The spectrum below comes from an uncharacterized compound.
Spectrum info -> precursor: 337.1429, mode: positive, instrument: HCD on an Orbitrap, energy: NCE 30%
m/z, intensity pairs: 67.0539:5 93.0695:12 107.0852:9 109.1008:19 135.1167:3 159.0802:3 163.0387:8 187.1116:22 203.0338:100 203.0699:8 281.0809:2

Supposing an [M+H]+ ion, M works out to 337.1429 - 1.0073 = 336.1356 Da.
We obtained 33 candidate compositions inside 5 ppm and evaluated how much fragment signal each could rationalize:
C19H22F2OS -0.9 ppm, 100%
C21H20O4 -1.6 ppm, 100%
C12H22FN4O4P -1.9 ppm, 90%
C14H20N6O2S -3.6 ppm, 96%
C18H21FO5 -5.0 ppm, 99%
Tied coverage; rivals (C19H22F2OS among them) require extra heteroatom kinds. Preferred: C21H20O4, -1.6 ppm, RDBE 12.
Annotated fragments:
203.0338 C11H7O4+, loss of C10H14
109.1008 C8H13+, loss of C13H8O4
107.0852 C8H11+, loss of C13H10O4
93.0695 C7H9+, loss of C14H12O4
67.0539 C5H7+, loss of C16H14O4
Give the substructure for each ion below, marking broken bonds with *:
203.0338 *Oc1c2ccoc2cc2oc(=O)ccc12
93.0695 *C=CCC(C)=CC*
67.0539 *C=CC(=C)C
Record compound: Anhydronotoptol [C21H20O4] C=C(C)C=CCC(C)=CCOc1c2ccoc2cc2oc(=O)ccc12
What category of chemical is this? Phenylpropanoids and polyketides / Coumarins and derivatives
Exam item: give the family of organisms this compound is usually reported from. Apiaceae
